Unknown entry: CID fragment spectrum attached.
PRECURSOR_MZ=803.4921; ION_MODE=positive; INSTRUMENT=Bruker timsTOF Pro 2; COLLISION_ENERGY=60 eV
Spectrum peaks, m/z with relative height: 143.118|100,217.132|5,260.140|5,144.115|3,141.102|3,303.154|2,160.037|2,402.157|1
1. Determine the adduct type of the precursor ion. [2M+H]+
2. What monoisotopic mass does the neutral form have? 401.2427
3. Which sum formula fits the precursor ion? C42H63N10O6+
4. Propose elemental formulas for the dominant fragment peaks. 260.140 C14H18N3O2+; 217.132 C13H17N2O+; 143.118 C7H15N2O+
5. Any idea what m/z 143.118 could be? C7H15N2O+
6. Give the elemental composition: C21H31N5O3
7. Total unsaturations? 9
8. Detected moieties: amide, tertiary amine, urea, benzene ring, piperazine, morpholine
9. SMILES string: CN1CCN(C(=O)c2ccc(CNC(=O)N3CCN4CCOCC4C3)cc2)CC1
